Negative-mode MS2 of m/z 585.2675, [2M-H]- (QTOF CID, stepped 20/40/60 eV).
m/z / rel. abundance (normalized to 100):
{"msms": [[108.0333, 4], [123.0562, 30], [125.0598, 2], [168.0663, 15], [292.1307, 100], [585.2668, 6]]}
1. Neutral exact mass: 293.1376
2. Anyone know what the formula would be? C14H19N3O4
3. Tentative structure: COc1cc(NC(=O)NC2CCC(C(=O)O)CC2)ccn1
